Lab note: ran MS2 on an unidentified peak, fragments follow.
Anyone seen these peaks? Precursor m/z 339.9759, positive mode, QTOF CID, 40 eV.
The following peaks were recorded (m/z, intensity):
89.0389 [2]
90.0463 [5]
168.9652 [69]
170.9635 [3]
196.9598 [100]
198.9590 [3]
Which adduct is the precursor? [M+H]+
Write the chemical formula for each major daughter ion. 196.9598 C8H6BrO+, 168.9652 C7H6Br+, 90.0463 C7H6+
Peak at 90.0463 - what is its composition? C7H6+
So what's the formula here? C12H10BrN3O2S
Anyone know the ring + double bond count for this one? 9
Substructures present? amide; benzene ring; thiazole; aryl bromide
Proposed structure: Cc1cc(Br)cc(C(=O)Nc2ncc(C(N)=O)s2)c1
Identity: 2-(3-bromo-5-methylbenzamido)-1,3-thiazole-5-carboxamide
